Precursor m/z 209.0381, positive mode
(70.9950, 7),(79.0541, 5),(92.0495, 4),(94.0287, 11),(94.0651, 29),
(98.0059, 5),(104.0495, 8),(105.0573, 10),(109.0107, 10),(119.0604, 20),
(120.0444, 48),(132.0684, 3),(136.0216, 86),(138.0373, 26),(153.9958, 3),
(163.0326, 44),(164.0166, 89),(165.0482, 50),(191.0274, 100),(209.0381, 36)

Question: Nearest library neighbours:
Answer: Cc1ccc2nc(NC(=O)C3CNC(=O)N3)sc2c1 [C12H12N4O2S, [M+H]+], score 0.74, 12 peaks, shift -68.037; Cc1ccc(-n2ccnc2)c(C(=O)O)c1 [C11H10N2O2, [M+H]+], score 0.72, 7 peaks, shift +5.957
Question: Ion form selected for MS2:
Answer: [M+H]+
Question: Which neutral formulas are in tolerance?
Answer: C9H8N2O2S (+0.8 ppm), C8H10ClFO3 (+2.8 ppm), C7H10FO4P (+3.6 ppm); 6 CHNOPSFCl formulas within 5 ppm
Question: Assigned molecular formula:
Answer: C9H8N2O2S
Question: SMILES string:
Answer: s1cnc(C)c1-c1c[nH]cc1C(=O)O
Question: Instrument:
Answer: Orbitrap ID-X
Question: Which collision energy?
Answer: NCE 45
